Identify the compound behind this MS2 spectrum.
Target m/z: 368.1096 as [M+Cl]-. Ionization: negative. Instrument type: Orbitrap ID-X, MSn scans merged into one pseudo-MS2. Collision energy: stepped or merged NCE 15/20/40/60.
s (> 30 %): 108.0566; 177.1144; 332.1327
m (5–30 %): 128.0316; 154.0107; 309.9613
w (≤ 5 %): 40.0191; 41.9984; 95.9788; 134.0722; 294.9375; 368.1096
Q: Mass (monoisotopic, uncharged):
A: 333.1401
Q: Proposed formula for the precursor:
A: C16H17ClF2N5O-
Q: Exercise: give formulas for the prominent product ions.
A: 332.1327 C16H16F2N5O-, 177.1144 C9H13N4-, 154.0107 C7H2F2NO-, 128.0316 C6H4F2N-, 108.0566 C5H6N3-
Q: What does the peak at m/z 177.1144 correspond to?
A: C9H13N4-
Q: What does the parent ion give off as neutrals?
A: ClH (hydrogen chloride) to 332.1327
Q: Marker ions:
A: 41.9984 = cyanate
Q: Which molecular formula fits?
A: C16H17F2N5O
Q: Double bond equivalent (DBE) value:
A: 10
Q: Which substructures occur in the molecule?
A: urea, benzene ring, piperazine, aryl fluoride
Q: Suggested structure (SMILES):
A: Cc1ccc(N2CCN(C(=O)Nc3cc(F)cc(F)c3)CC2)nn1
